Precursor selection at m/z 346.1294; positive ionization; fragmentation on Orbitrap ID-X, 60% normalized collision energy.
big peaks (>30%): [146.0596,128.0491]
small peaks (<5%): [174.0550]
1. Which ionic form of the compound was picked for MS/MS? [M+H]+
2. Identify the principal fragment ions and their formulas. 128.0491 C9H6N+
3. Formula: C19H15N5O2
4. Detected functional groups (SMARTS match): amide, nitrile, benzene ring, pyridine, pyrrolidine
5. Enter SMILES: N#Cc1nccnc1OC1CCN(C(=O)c2nccc3ccccc23)C1
